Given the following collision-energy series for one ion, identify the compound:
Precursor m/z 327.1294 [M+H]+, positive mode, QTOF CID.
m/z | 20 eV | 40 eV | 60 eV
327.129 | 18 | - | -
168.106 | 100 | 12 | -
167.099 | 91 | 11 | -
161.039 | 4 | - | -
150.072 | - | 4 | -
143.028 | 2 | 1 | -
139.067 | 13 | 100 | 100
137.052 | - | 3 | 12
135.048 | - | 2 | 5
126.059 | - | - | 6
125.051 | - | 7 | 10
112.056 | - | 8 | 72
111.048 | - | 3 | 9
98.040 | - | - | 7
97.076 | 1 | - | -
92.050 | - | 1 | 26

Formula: C14H19FN4O2S. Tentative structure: CCCNc1cccc(F)c1NS(=O)(=O)c1cn(C)c(C)n1.
